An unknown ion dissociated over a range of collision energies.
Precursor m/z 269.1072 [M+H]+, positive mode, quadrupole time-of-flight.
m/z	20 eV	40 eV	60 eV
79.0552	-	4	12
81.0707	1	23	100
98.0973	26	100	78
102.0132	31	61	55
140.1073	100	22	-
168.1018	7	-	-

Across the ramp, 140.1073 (C8H14NO+) is the base peak at the low end and 81.0707 (C6H9+) at the high end.
FRAGMENTS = 140.1073 C8H14NO+, 102.0132 C2H4N3S+, 98.0973 C6H12N+, 81.0707 C6H9+, 79.0552 C6H7+
FORMULA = C11H16N4O2S
SMILES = s1cnnc1NC(=O)C(NC(C)=O)C1CCCC1
